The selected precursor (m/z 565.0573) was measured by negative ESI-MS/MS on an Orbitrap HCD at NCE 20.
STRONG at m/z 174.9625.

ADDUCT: [M+HCOO]-
NEUTRAL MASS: 520.0595
FORMULA: C20H17ClF4N4O4S
RDBE: 12
CLASS: Oxadiazoles
SMILES: NC(=O)C(CCC(F)(F)F)N(Cc1ccc(-c2ncon2)cc1F)S(=O)(=O)c1ccc(Cl)cc1
NAME: Avagacestat
